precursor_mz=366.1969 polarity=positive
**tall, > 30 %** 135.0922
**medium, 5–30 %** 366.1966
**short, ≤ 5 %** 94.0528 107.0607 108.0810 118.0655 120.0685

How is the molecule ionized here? [M+H]+. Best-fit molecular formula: C17H27N5O2S. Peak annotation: 135.0922 C8H11N2+. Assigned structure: CCc1nn(C)c(CC)c1S(=O)(=O)N(C)Cc1cn2c(n1)CCCC2. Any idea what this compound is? 3,5-diethyl-N-({5H,6H,7H,8H-imidazo[1,2-a]pyridin-2-yl}methyl)-N,1-dimethyl-1H-pyrazole-4-sulfonamide. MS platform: Bruker timsTOF Pro 2. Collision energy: stepped 20/40/60 eV. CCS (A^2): 190.2.
